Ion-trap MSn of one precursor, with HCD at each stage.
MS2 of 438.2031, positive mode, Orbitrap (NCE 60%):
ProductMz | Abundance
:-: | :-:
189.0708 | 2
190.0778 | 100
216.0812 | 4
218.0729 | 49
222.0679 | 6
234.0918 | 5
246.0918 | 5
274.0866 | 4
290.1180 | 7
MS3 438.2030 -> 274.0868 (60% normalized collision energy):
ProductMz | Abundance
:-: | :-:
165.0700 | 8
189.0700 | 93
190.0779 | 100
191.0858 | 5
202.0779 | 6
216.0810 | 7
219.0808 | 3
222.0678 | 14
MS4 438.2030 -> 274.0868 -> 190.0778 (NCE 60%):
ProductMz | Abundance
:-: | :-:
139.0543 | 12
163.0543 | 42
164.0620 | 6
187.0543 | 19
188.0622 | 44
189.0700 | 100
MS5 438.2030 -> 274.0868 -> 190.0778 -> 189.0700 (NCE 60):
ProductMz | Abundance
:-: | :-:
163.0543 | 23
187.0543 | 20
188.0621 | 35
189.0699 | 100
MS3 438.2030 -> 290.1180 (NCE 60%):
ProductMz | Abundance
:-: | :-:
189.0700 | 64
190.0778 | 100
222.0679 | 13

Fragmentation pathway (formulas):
C24H28N3O5+ -(C6H16N2O3)-> C18H12NO2+ -(C3H2NO2)-> C15H10+ -(H)-> C15H9+
C24H28N3O5+ -(C5H12N2O3)-> C19H16NO2+
ADDUCT: [M+H]+
FORMULA: C24H27N3O5
CLASS: Benzene and substituted derivatives / Benzoic acids and derivatives
SMILES: CC(O)C(NC(=O)c1ccc(C#Cc2ccc(CN3CCOCC3)cc2)cc1)C(=O)NO
